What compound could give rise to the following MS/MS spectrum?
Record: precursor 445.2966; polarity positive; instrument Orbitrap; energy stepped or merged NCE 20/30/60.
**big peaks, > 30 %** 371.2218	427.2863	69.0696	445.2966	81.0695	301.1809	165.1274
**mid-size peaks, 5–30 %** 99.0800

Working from [M+H-2H2O]+: M = 445.2966 + 35.0139 = 480.3105 Da.
Formula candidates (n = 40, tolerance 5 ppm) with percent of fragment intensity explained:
C28H40N4O3 +0.9 ppm, 51%
C25H41FN4O4 -1.5 ppm, 61%
C18H38F2N10O3 +1.7 ppm, 51%
C27H44O7 +3.6 ppm, 80%
C25H46F2O4S +4.1 ppm, 53%
In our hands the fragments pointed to C27H44O7: +3.6 ppm, RDBE 6.
Explaining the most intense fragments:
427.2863 C27H39O4+, loss of water (H2O)
371.2218 C23H31O4+, loss of C4H10O
301.1809 C19H25O3+, loss of C8H16O2
165.1274 C11H17O+, loss of C16H24O4
81.0695 C6H9+, loss of C21H32O5
69.0696 C5H9+, loss of C22H32O5; prenyl cation
Annotated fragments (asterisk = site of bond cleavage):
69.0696 *CCC(*)(C)C
Conclusion: 20-HYDROXYECDYSONE, C27H44O7, CC(C)(O)CCC(O)C(C)(O)C1CCC2(O)C3=CC(=O)C4CC(O)C(O)CC4(C)C3CCC12C.
Chemical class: Steroids and steroid derivatives / Bile acids, alcohols and derivatives
